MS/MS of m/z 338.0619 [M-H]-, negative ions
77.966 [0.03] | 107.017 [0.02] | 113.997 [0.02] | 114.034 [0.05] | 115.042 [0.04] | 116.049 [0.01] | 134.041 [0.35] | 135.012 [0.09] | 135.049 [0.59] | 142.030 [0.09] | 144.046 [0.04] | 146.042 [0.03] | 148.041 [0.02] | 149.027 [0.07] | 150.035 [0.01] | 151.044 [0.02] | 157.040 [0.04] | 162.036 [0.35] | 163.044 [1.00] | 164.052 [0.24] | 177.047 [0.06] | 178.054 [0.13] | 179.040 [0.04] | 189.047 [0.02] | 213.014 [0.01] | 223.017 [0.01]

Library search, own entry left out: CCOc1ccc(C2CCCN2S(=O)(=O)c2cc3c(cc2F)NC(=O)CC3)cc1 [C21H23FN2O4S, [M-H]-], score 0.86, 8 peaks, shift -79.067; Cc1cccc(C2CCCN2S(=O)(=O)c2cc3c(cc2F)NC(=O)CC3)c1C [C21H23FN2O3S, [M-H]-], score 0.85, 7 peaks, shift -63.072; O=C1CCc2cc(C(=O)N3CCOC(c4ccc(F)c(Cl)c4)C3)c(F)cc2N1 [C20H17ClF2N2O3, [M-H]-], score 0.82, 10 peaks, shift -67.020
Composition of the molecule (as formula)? C14H14FN3O4S
Fragment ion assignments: 164.052 C9H7FNO-; 162.036 C9H5FNO-; 144.046 C9H6NO-; 142.030 C9H4NO-; 134.041 C8H5FN-
Resolved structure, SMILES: Cc1cnc(CNS(=O)(=O)c2cc3c(cc2F)NC(=O)CC3)o1
Which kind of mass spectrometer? Bruker timsTOF Pro 2
CE: 60 eV
Collision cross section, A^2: 167.9
